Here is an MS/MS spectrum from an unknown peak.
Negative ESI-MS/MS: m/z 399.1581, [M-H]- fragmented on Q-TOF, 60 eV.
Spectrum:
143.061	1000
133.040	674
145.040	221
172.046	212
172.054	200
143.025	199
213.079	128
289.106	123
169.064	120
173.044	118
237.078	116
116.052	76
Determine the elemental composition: C22H20N6O2. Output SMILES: CC(=O)Nc1cc(C)nn1-c1ccc(NC(=O)c2ccc(-n3cccn3)cc2)cc1.
